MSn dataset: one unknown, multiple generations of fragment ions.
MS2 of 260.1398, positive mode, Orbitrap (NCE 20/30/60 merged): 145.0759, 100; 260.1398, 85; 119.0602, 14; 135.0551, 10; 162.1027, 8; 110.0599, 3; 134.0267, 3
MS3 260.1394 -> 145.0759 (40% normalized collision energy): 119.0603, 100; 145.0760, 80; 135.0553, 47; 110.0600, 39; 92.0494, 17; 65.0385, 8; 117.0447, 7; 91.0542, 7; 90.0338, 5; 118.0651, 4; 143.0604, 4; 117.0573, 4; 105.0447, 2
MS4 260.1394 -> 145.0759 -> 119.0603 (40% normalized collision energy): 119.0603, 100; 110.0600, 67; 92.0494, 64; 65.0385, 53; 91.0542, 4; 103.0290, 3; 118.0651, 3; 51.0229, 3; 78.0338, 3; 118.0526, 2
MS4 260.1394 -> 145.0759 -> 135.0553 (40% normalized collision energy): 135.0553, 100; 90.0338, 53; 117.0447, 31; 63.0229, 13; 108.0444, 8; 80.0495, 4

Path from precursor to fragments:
C14H18N3O2+ -(C5H9NO2)-> C9H9N2+ -(C2H2)-> C7H7N2+
{"adduct": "[M+H]+", "formula": "C14H17N3O2", "smiles": "Cc1cccc2nc(CNC(=O)C3CCOC3)cn12"}
